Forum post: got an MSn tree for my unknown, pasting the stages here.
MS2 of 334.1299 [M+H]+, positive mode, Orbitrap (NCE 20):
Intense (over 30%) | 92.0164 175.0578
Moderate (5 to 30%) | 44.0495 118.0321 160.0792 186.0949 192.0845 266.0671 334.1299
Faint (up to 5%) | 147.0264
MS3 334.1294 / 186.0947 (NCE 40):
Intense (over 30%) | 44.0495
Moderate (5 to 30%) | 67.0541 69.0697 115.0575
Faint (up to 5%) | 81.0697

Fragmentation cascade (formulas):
C18H24NOS2+, minus C9H8S gives C9H16NOS+
{"formula": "C18H23NOS2", "smiles": "CC(Cc1csc2ccccc12)NC(=O)CSC1CCCC1"}
